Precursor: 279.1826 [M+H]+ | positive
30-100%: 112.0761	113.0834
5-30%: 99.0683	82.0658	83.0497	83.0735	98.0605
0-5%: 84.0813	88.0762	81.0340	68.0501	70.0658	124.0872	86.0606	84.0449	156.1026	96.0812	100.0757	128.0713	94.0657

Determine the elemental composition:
C14H22N4O2
Identify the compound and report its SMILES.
n1(C)c(CN2CCOCC23CCOC3)nnc1C1CC1
Instrument:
Bruker timsTOF Pro 2
Which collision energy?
60 eV
